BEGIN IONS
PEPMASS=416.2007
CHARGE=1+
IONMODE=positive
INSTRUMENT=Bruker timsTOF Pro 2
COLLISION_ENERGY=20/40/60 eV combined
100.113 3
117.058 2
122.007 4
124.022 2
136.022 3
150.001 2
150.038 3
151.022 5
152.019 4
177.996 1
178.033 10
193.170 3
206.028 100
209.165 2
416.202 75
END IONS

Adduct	[M+H]+
Formula	C22H29N3O3S
Groups	amide; lactam; thioether; benzene ring; piperidine
Smiles	O=C1CCSc2ccc(C(=O)N3CCC(C(=O)N4CCCCCC4)CC3)cc2N1
